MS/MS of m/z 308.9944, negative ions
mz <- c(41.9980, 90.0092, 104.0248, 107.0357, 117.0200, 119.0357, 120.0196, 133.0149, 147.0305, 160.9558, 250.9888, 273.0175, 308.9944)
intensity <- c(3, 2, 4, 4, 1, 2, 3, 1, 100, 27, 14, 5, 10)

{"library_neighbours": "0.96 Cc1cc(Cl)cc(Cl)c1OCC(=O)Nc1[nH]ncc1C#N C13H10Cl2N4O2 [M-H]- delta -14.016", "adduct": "[M-H]-", "candidate_formulas": "C10H12ClFN2O2S2 (+1.3 ppm), C12H8Cl2N4O2 (-2.4 ppm), C14H6F3O3P (+3.3 ppm); 45 CHNOPSFCl formulas within 5 ppm", "formula": "C12H8Cl2N4O2", "diagnostic_ions": "41.9980 = cyanate", "rdbe": "10", "smiles": "N#Cc1cn[nH]c1NC(=O)COc1ccc(Cl)cc1Cl", "instrument": "Orbitrap ID-X", "collision_energy": "NCE 30%"}
